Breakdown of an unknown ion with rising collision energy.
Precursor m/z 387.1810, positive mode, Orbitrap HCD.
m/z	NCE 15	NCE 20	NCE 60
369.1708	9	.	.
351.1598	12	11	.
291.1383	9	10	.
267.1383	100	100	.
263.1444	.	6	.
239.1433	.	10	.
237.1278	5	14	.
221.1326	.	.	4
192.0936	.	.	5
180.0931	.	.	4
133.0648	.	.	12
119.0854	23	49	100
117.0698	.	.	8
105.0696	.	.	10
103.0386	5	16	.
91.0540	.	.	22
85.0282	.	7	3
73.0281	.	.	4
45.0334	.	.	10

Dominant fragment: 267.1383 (C18H19O2+) at low energy, 119.0854 (C9H11+) at high energy.
- So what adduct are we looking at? [M+H]+
- Can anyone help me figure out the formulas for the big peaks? 351.1598 C22H23O4+, 291.1383 C20H19O2+, 267.1383 C18H19O2+, 237.1278 C17H17O+, 133.0648 C9H9O+, 119.0854 C9H11+, 105.0696 C8H9+, 103.0386 C4H7O3+
- Which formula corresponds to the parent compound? C22H26O6
- What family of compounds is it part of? Organoheterocyclic compounds > Isocoumarans
- Canonical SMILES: CCc1ccc(Cc2ccc3c(c2)C2(OC3)OC(CO)C(O)C(O)C2O)cc1
- Identify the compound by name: Tofogliflozin
